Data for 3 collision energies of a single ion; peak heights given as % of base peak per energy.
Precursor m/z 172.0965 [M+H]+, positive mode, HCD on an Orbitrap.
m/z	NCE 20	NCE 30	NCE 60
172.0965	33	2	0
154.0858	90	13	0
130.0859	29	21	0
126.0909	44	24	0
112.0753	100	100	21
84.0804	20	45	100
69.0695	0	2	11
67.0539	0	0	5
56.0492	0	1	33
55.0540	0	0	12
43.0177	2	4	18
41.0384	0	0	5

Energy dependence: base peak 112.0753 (C6H10NO+) at low CE -> 84.0804 (C5H10N+) at high CE.
- Write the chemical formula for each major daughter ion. 154.0858 C8H12NO2+, 130.0859 C6H12NO2+, 126.0909 C7H12NO+, 112.0753 C6H10NO+, 84.0804 C5H10N+, 69.0695 C5H9+, 56.0492 C3H6N+, 55.0540 C4H7+
- Determine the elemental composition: C8H13NO3
- Elucidated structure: CC(=O)N1CCCC(C(=O)O)C1
